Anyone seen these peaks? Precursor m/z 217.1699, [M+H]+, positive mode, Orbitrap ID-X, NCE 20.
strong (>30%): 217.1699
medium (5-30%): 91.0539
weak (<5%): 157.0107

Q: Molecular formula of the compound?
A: C14H20N2
Q: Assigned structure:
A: c1ccc(CN2CCC3(CC2)CNC3)cc1
